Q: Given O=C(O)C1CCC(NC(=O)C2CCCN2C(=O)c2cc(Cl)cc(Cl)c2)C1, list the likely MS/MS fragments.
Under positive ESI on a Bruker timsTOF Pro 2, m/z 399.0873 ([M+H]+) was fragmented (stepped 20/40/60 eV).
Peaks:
144.9611 14
172.9566 100
242.0144 54
270.0091 36
399.0879 7
CCS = 196.0
